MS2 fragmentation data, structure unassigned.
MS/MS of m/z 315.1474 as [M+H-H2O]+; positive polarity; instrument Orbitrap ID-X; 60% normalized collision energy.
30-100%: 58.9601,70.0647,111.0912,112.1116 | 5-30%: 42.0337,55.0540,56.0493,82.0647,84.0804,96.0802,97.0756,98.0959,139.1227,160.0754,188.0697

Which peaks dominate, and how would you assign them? 112.1116 C7H14N+, 111.0912 C6H11N2+, 70.0647 C4H8N+. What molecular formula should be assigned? C13H24N4O4S. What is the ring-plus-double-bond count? 4. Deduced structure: Cc1onc(N)c1S(=O)(=O)N1CCN(CC(C)(C)O)C(C)C1.
